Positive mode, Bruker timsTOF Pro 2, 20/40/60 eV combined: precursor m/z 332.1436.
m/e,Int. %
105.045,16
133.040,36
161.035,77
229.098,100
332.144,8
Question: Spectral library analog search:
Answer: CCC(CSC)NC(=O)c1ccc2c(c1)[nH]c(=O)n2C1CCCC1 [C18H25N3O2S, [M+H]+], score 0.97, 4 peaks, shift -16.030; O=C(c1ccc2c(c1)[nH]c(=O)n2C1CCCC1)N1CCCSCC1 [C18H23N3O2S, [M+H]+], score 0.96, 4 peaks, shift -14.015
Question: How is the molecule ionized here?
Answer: [M+H]+
Question: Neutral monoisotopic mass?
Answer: 331.1354
Question: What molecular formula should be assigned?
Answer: C17H21N3O2S
Question: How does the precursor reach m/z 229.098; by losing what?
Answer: C4H9NS
Question: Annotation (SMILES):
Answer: O=C(c1ccc2c(c1)[nH]c(=O)n2C1CCCC1)N1CCSCC1
